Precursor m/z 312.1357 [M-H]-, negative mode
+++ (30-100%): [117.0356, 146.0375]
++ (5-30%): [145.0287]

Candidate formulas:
C9H21ClFN7O2 (+0.2 ppm), C17H19N3O3 (+1.1 ppm), C10H25ClN5O2P (-1.5 ppm), C15H16FN7 (-6.9 ppm), C12H25F2N3S2 (-9.0 ppm); 35 CHNOPSFCl formulas within 10 ppm
Top-ranked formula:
C17H19N3O3
Key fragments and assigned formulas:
146.0375 C7H4N3O-, 145.0287 C9H5O2-, 117.0356 C8H5O-
Proposed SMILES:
C(CC)Oc1ccc2c(c1)OCC(C(=O)Nc1cnn(C)c1)=C2
Instrument:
Bruker timsTOF Pro 2
Which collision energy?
60 eV
Collision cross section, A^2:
196.5
